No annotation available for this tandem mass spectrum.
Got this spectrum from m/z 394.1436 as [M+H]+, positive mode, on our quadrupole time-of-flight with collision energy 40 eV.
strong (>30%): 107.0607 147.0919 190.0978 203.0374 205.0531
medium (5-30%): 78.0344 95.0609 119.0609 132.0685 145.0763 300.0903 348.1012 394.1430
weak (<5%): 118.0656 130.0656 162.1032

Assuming [M+H]+, what neutral mass results? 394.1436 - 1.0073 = 393.1363 Da.
Of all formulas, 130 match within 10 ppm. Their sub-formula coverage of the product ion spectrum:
C11H23N9O3S2 -0.5 ppm, 100%
C16H17F2N7O3 +0.6 ppm, 100%
C18H23N3O5S +1.2 ppm, 100%
C21H20ClN5O +1.7 ppm, 100%
C19H19N7OS -2.2 ppm, 100%
Although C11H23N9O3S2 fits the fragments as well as C21H20ClN5O does, the formula is C21H20ClN5O (+1.7 ppm, RDBE 14).
Key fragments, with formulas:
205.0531 C11H10ClN2+, loss of C10H11N3O
203.0374 C11H8ClN2+, loss of C10H13N3O
190.0978 C10H12N3O+, loss of C11H9ClN2
147.0919 C9H11N2+, loss of C12H10ClN3O
107.0607 C6H7N2+, loss of C15H14ClN3O
Name: 2-(4-chlorophenyl)-6-methyl-N-[1-(pyridin-2-yl)pyrrolidin-3-yl]pyrimidine-4-carboxamide; Formula: C21H20ClN5O; SMILES: Cc1cc(C(=O)NC2CCN(c3ccccn3)C2)nc(-c2ccc(Cl)cc2)n1
